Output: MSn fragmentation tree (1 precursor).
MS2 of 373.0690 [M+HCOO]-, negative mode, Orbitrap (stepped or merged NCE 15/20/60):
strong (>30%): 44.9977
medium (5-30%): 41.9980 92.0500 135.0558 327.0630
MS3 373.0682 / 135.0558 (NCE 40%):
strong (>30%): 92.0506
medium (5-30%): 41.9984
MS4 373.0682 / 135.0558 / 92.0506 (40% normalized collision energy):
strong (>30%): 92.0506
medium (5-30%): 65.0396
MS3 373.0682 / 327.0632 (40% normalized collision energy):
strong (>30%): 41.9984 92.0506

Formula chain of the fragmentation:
C18H17N2O3S2-, minus C11H10O2S2 gives C7H7N2O-, minus CHNO gives C6H6N-
C18H17N2O3S2-, minus CH2O2 gives C17H15N2OS2-
Which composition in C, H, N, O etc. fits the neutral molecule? C17H16N2OS2
Any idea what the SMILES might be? O=C(NCCc1ccc(-c2cccs2)s1)Nc1ccccc1
